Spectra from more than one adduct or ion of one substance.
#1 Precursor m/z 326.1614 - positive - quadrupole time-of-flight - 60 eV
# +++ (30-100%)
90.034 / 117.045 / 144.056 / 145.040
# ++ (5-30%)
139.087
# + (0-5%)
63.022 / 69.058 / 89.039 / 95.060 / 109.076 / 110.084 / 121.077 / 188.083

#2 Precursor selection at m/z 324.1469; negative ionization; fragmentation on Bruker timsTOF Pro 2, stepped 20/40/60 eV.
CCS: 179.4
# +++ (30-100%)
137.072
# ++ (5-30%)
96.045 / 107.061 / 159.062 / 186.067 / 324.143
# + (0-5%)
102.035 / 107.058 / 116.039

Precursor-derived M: 325.1541 from 326.1614 as [M+H]+, 325.1542 from 324.1469 as [M-H]-.
FORMULA: C17H19N5O2
FRAGMENTS: from the [M-H]- precursor, 186.067 C10H8N3O-, 137.072 C7H9N2O-, 116.039 C7H4N2-, 107.061 C6H7N2-, 96.045 C5H6NO-
SMILES: Cc1n[nH]c(C)c1C1COCCN1C(=O)c1cccc2cn[nH]c12
